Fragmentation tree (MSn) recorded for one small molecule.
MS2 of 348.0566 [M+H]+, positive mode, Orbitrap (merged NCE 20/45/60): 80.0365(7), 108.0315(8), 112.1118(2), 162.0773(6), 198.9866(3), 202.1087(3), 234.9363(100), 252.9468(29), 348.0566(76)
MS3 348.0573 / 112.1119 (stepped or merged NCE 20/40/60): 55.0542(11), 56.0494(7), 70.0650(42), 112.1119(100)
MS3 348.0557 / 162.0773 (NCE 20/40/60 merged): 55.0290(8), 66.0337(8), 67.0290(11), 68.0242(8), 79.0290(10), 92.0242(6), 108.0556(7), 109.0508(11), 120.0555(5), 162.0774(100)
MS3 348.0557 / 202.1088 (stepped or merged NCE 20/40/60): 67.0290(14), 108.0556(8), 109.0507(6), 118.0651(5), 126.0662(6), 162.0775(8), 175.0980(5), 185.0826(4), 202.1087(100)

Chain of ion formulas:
C12H19IN3O+, minus C5H5IN2O gives C7H14N+
C12H19IN3O+, minus H5IN gives C12H14N2O+
Q: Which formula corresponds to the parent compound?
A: C12H18IN3O
Q: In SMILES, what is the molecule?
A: CC1CC(C)CN(C(=O)c2nn(C)cc2I)C1
